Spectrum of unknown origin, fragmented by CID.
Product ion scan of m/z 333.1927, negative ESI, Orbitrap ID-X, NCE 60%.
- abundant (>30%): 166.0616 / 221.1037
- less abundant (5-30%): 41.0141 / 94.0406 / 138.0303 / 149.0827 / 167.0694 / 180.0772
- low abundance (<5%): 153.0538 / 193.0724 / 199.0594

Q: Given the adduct [M-H]-, what is the neutral mass? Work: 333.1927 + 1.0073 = 334.2000 Da.
5 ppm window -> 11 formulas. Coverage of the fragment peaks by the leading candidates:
C12H27ClN8O +1.0 ppm, 39%
C17H26N4O3 -1.5 ppm, 98%
C11H27N8O2P +1.5 ppm, 79%
C10H23FN10O2 +3.1 ppm, 79%
C10H26N10OS -3.6 ppm, 39%
Consensus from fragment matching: C17H26N4O3 (-1.5 ppm error, RDBE 7).
Major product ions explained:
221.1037 C10H13N4O2-, loss of C7H12O
180.0772 C8H10N3O2-, loss of C9H15NO
167.0694 C7H9N3O2-, loss of C10H16NO
166.0616 C7H8N3O2-, loss of C10H17NO
153.0538 C6H7N3O2-, loss of C11H18NO
149.0827 C7H9N4-, loss of C10H16O3
138.0303 C5H4N3O2-, loss of C12H21NO
94.0406 C4H4N3-, loss of C13H21NO3
Which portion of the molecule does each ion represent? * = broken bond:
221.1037 *N1CCC(c2nc(C(=O)OCC)n[nH]2)CC1
153.0538 *C(*)c1nc(C(=O)OCC)n[nH]1
149.0827 *c1n[nH]c(C2CCN(*)CC2)n1
138.0303 *c1nc(C(=O)OCC)n[nH]1
So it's C=CC(C)(CC)C(=O)N1CCC(c2nc(C(=O)OCC)n[nH]2)CC1, which fits C17H26N4O3.
